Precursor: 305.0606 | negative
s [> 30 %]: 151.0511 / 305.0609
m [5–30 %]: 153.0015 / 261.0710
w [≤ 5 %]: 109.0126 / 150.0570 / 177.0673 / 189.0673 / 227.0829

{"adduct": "[M-H]-", "formula": "C14H14N2O4S", "neutral_losses": "CO2 (carbon dioxide) to 261.0710", "smiles": "Cn1cc(C(=O)NC(CC(=O)O)c2cccs2)ccc1=O", "instrument": "Bruker timsTOF Pro 2", "collision_energy": "20 eV", "ccs": "173.2"}
